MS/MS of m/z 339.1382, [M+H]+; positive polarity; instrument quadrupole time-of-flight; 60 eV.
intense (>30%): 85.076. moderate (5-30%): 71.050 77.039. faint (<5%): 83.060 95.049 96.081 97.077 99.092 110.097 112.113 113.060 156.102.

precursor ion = C16H23N2O4S+
fragments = 99.092 C5H11N2+; 97.077 C5H9N2+; 96.081 C6H10N+; 95.049 C6H7O+; 85.076 C4H9N2+; 83.060 C4H7N2+; 77.039 C6H5+; 71.050 C4H7O+
diagnostic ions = 77.039 = phenyl
formula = C16H22N2O4S
smiles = O=C(O)CC1(CN2CCN(S(=O)(=O)c3ccccc3)CC2)CC1
name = 2-(1-{[4-(benzenesulfonyl)piperazin-1-yl]methyl}cyclopropyl)acetic acid
